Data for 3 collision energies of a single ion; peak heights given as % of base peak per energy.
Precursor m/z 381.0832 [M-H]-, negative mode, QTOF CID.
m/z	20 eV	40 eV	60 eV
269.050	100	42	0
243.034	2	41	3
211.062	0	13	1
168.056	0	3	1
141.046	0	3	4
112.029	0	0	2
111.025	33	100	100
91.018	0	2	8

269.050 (C13H9N4OS-) rules the low-energy spectrum, and 111.025 (C6H4FO-) rules the high-energy one.
Candidate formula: C19H15FN4O2S. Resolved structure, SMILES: O=c1[nH]c(SCCOc2ccccc2F)nc2c1cnn2-c1ccccc1.
